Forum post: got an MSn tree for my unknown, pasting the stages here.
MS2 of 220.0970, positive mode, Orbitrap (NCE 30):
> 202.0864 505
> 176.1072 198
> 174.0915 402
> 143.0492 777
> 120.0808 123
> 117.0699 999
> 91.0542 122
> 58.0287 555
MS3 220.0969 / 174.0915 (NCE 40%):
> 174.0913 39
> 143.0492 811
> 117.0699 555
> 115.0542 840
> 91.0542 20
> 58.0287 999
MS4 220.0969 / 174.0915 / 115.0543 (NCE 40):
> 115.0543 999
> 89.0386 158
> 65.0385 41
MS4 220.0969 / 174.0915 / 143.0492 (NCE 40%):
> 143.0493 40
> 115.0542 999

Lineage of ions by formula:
C12H14NO3+, minus CH2O2 gives C11H12NO+, minus C2H5NO gives C9H7+
C12H14NO3+, minus CH2O2 gives C11H12NO+, minus CH5N gives C10H7O+
Adduct	[M+H]+
Formula	C12H13NO3
Smiles	CN1C(=O)CC(C(=O)O)C1c1ccccc1
Name	1-methyl-5-oxo-2-phenylpyrrolidine-3-carboxylic acid
